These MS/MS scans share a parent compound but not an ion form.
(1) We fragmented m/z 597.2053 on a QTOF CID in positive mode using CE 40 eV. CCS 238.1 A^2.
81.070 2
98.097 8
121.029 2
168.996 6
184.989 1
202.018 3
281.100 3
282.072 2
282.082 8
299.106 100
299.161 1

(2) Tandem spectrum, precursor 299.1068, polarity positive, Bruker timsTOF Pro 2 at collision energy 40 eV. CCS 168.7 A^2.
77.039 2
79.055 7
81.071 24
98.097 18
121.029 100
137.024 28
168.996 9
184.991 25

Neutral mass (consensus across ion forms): 298.0990 from 597.2053 as [2M+H]+; 298.0995 from 299.1068 as [M+H]+
1. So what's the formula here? C13H18N2O4S
2. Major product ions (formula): from the [2M+H]+ precursor, 299.106 C13H19N2O4S+; 168.996 C7H5O3S+; 98.097 C6H12N+
3. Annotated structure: c12cc(S(=O)(=O)NC3CCCCC3N)ccc1OCO2
